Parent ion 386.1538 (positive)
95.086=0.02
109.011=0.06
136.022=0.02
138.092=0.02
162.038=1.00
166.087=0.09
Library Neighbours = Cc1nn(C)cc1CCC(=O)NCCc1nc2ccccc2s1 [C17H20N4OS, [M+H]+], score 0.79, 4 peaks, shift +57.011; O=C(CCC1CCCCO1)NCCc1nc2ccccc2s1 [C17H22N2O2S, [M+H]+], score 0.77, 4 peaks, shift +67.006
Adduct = [M+H]+
Neutral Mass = 385.1460
Candidate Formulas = C20H23N3O3S (+1.3 ppm), C9H23ClF3N7O4 (+3.4 ppm), C16H23N3O8 (-5.2 ppm), C20H26ClF2NS (+5.9 ppm); 103 CHNOPSFCl formulas within 10 ppm
Formula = C20H23N3O3S
Rdbe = 11
Groups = amide, imide, benzene ring, thiazole
Smiles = c1cccc2nc(C(C)N(C)C(=O)CN3C(=O)CC4(CCCC4)C3=O)sc12
Instrument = Bruker timsTOF Pro 2
Collision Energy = 40 eV
Ccs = 186.8
